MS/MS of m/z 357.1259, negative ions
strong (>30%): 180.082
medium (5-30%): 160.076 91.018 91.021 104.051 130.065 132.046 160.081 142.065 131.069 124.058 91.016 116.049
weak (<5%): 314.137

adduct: [M-H]-
formula: C19H19FN2O4
fragments: 124.058 C7H7FN-; 104.051 C7H6N-
smiles: C1COCCN1c1ccc(C(=O)NC(C(=O)O)c2ccccc2)cc1F
name: (2R)-2-{[3-fluoro-4-(morpholin-4-yl)phenyl]formamido}-2-phenylacetic acid
instrument: Bruker timsTOF Pro 2
collision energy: 40 eV
ccs: 197.0
